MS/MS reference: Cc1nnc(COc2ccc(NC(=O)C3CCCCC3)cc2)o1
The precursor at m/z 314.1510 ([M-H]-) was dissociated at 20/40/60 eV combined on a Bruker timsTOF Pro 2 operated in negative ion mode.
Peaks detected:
productMz: [134.0252,217.1106,106.0301]
i: [100,80,9]
ann: ["C7H4NO2-","C13H15NO2-","C6H4NO-"]
CCS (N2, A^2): 184.8
